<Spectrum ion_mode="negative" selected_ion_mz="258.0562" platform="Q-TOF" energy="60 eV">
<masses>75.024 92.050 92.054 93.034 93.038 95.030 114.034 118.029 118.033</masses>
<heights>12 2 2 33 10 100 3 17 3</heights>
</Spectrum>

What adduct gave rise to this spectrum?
[M-H]-
Formulas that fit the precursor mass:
C9H11ClFN5O (-0.5 ppm), C14H10FNO3 (-3.8 ppm), C7H10FN7OS (-6.5 ppm), C9H13F4NOS (-7.4 ppm); 33 CHNOPSFCl formulas within 10 ppm
Assigned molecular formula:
C14H10FNO3
Parent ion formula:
C14H9FNO3-
Name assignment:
4-(4-fluorobenzamido)benzoic acid
Translate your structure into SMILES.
O=C(O)c1ccc(NC(=O)c2ccc(F)cc2)cc1
